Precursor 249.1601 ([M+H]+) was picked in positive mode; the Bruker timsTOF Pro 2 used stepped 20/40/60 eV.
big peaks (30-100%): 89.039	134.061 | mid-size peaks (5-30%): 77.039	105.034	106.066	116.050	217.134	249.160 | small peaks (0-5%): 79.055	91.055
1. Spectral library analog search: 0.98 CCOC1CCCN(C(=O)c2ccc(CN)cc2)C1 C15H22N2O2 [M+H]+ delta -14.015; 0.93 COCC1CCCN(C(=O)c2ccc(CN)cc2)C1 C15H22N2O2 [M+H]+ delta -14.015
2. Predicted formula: C14H20N2O2
3. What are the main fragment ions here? 217.134 C13H17N2O+, 134.061 C8H8NO+, 116.050 C8H6N+, 106.066 C7H8N+, 105.034 C7H5O+, 89.039 C7H5+, 79.055 C6H7+, 77.039 C6H5+
4. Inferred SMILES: COCC1CCCN1C(=O)c1ccc(CN)cc1
